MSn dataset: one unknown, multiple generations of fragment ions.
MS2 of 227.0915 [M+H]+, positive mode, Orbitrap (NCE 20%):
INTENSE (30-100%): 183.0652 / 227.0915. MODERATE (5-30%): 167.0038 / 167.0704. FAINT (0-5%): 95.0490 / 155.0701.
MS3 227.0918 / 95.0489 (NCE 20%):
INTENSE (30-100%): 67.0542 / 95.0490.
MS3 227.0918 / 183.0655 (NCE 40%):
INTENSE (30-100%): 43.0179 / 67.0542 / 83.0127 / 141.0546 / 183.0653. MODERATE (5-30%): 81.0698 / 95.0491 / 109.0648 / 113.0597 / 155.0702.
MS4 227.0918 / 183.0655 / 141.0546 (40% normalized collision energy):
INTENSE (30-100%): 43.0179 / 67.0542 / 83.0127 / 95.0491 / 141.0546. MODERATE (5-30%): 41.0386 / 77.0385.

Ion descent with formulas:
C11H15O5+, minus C5H8O4 gives C6H7O+
C11H15O5+, minus C2H4O gives C9H11O4+, minus C2H2O gives C7H9O3+
What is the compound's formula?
C11H14O5
Likely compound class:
Organoheterocyclic compounds > Pyrans > Pyranones and derivatives
Identify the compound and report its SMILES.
Cc1c(O)c2c(oc1=O)C(C)(O)C(C)OC2
